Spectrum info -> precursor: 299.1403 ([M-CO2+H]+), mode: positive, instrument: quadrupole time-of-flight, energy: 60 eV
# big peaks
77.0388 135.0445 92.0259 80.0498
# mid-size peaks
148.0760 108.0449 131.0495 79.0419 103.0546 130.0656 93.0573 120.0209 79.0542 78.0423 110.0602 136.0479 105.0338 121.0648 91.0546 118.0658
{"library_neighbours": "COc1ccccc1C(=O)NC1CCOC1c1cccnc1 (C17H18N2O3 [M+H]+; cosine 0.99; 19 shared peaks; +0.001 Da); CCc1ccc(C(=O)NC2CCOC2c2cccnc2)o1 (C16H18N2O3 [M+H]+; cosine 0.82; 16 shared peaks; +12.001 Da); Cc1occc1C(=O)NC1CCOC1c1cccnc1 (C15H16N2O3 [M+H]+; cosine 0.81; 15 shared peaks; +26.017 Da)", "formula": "C13H21F3N2O3S", "groups": "amide; sulfonamide; trifluoromethyl", "smiles": "O=C(NCCN1CCCS1(=O)=O)C1CCCCC1C(F)(F)F", "name": "N-[2-(1,1-dioxo-1lambda6,2-thiazolidin-2-yl)ethyl]-2-(trifluoromethyl)cyclohexane-1-carboxamide"}
